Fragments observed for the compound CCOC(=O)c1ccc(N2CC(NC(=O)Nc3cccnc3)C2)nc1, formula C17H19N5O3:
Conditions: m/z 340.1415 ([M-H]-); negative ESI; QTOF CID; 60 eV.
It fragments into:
92.0379 100 C5H4N2-
93.0454 78 C5H5N2-
117.0443 31 C7H5N2-
137.0357 25 C6H5N2O2-
136.0256 14
118.0399 13 C6H4N3-
165.0687 9 C8H9N2O2-
165.0731 7
160.0613 5
78.0371 5
179.0813 4 C9H11N2O2-
